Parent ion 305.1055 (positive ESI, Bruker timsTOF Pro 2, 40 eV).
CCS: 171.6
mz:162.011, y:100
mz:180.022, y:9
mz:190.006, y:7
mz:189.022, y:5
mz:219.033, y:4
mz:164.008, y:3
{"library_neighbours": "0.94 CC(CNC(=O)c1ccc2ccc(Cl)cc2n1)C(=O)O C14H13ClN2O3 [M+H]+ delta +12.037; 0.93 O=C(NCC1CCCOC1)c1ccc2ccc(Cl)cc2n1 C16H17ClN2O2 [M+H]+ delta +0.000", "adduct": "[M+H]+", "formula": "C16H17ClN2O2", "fragments": "190.006 C10H5ClNO+; 189.022 C10H6ClN2+; 162.011 C9H5ClN+", "smiles": "CC1(CNC(=O)c2ccc3ccc(Cl)cc3n2)CCOC1"}
